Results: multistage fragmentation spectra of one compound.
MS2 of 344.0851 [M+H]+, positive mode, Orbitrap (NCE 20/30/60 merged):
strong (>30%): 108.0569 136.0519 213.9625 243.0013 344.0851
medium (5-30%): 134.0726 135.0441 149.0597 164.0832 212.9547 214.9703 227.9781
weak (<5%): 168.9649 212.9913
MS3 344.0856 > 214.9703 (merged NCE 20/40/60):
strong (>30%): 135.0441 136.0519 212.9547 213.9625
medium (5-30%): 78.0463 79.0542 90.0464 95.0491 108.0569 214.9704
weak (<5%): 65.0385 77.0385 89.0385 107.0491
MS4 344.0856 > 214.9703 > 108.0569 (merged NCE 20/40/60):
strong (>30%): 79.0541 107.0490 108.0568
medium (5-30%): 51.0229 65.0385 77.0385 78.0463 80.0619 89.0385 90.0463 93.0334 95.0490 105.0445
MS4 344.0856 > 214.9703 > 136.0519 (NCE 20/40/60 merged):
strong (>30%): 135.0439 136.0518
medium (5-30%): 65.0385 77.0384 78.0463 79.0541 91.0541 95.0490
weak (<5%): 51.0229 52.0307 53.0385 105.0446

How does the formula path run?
C15H23BrNO3+ -(C7H15NO)-> C8H8BrO2+
Q: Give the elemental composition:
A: C15H22BrNO3
Q: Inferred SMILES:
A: CCOc1c(CNCC2CCCO2)cc(Br)cc1OC
